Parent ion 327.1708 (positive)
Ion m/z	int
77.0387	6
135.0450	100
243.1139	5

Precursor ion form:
[M+H]+
Uncharged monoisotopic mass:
326.1630
Formula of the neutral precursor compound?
C19H22N2O3
Which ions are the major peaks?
243.1139 C14H15N2O2+, 135.0450 C8H7O2+, 77.0387 C6H5+
Which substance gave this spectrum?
2-methoxy-N-{4-[(oxan-4-yl)amino]phenyl}benzamide
Best-matching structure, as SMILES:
COc1ccccc1C(=O)Nc1ccc(NC2CCOCC2)cc1
Which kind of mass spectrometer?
Bruker timsTOF Pro 2
Collision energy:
40 eV
Collision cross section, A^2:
186.9
